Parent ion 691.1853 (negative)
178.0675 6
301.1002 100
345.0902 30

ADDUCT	[2M-H]-
NEUTRAL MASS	346.0965
FORMULA	C17H15FN2O5
PRECURSOR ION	C34H29F2N4O10-
SMILES	O=C(O)c1ccc(CNC(=O)c2cc(N3CCCC3=O)ccc2F)o1
INSTRUMENT	Bruker timsTOF Pro 2
COLLISION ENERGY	40 eV
CCS	244.0
